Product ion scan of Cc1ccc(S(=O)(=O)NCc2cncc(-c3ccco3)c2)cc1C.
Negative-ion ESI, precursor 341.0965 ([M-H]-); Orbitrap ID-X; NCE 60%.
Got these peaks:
           mz Rel. Int. [%]           Ion
       63.962           100          O2S-
       64.970            80         HO2S-
      105.070            16         C8H9-
      119.073             2
      121.065             9
      144.045            79       C9H6NO-
      168.024             6      C8H8O2S-
      169.032            57      C8H9O2S-
      188.035             2
